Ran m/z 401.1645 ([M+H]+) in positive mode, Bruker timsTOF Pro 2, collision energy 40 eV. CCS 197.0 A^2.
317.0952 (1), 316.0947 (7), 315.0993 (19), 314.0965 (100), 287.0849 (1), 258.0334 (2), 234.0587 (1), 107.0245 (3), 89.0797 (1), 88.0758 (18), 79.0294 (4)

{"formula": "C20H24N4O3S", "fragments": "314.0965 C16H16N3O2S+, 107.0245 C5H3N2O+, 88.0758 C4H10NO+, 79.0294 C4H3N2+", "smiles": "CC1(C)CCc2c(sc(NC(=O)c3cnccn3)c2C(=O)N2CCOCC2)C1"}
